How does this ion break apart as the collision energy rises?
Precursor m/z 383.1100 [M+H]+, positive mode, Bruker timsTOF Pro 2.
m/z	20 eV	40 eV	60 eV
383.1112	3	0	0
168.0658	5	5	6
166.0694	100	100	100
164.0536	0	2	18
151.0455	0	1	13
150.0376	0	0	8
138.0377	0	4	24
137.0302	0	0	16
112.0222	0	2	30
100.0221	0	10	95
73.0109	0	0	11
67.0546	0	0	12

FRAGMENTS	166.0694 C9H12NS+; 164.0536 C9H10NS+; 151.0455 C8H9NS+; 138.0377 C7H8NS+; 137.0302 C7H7NS+; 112.0222 C5H6NS+; 100.0221 C4H6NS+; 67.0546 C5H7+
FORMULA	C17H22N2O4S2
SMILES	COc1ccc(S(=O)(=O)NC2(c3nc(C)cs3)CCCC2)cc1OC
